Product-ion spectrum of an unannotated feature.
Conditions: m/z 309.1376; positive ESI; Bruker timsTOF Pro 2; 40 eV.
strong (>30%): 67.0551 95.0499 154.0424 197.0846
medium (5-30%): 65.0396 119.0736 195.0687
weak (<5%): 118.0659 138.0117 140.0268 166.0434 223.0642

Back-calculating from [M+H]+, 309.1376 - 1.0073 yields a neutral mass of 308.1303 Da.
Mass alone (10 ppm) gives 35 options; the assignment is C16H21ClN2O2, error +3.8 ppm, RDBE 7.
Proposed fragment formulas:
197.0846 C10H14ClN2+, loss of C6H8O2
154.0424 C8H9ClN+, loss of C8H13NO2
119.0736 C8H9N+, loss of C8H13ClNO2
95.0499 C6H7O+, loss of C10H15ClN2O
67.0551 C5H7+, loss of C11H15ClN2O2
Structural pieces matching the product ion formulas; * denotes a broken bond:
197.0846 *N1CCN(c2ccccc2Cl)CC1
95.0499 *C(=O)C1CC(*)(C)C1
67.0551 *C1CC(*)(C)C1
Solution: 3-[4-(2-chlorophenyl)piperazine-1-carbonyl]-1-methylcyclobutan-1-ol (C16H21ClN2O2), SMILES CC1(O)CC(C(=O)N2CCN(c3ccccc3Cl)CC2)C1.
